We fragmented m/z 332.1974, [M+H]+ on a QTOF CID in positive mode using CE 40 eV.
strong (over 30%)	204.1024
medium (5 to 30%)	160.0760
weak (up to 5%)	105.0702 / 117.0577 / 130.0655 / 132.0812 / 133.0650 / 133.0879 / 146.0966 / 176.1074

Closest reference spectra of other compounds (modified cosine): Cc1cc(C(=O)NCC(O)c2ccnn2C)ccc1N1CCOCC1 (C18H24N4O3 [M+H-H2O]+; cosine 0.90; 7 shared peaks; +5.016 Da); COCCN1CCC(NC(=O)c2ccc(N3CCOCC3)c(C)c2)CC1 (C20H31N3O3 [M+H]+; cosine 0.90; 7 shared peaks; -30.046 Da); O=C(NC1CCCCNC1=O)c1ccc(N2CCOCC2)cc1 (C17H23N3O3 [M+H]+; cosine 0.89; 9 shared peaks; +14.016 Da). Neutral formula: C18H25N3O3. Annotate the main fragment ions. 204.1024 C12H14NO2+, 160.0760 C10H10NO+. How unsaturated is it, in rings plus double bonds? 8. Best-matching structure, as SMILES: Cc1cc(C(=O)NC2CCC(=O)NC2C)ccc1N1CCOCC1.
